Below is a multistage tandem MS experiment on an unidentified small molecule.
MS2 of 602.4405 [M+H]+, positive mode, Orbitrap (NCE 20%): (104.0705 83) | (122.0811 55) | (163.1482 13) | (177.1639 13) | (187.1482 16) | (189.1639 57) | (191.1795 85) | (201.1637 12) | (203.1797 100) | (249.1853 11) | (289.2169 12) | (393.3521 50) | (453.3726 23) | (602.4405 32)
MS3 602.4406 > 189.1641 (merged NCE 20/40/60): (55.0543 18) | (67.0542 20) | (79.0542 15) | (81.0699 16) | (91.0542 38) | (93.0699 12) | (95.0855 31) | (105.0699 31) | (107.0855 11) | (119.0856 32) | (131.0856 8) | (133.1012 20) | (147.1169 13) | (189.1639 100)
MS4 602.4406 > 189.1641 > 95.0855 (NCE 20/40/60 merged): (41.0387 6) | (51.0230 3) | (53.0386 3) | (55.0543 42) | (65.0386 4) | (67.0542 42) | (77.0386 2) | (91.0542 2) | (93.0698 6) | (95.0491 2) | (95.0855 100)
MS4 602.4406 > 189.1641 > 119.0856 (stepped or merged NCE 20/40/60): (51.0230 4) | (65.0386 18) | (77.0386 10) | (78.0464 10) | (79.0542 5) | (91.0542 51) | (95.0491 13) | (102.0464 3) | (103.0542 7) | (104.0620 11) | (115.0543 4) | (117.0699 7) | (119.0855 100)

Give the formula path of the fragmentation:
C36H60NO6+ -(C22H39NO6)-> C14H21+ -(C7H10)-> C7H11+
C36H60NO6+ -(C22H39NO6)-> C14H21+ -(C5H10)-> C9H11+
What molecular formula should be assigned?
C36H59NO6
Suggested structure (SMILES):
C=C(C)C1CCC2(C(=O)OCC(N)(CO)CO)CCC3(C)C(CCC4C5(C)CCC(OC(C)=O)C(C)(C)C5CCC43C)C12
